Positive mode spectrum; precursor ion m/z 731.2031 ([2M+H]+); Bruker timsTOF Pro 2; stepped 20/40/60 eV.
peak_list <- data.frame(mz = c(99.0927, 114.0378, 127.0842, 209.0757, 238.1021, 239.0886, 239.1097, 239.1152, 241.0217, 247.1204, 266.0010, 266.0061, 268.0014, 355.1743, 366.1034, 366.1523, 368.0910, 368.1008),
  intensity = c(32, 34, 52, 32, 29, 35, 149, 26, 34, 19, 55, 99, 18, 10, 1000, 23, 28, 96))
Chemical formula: C17H20ClN3O2S. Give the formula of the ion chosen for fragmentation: C34H41Cl2N6O4S2+. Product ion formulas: 114.0378 C5H8NS+; 99.0927 C5H11N2+. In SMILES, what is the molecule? Cc1nc(COc2ccc(Cl)cc2)sc1C(=O)N1CCC(CN)C1. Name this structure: 1-(1-{2-[(4-chlorophenoxy)methyl]-4-methyl-1,3-thiazole-5-carbonyl}pyrrolidin-3-yl)methanamine.
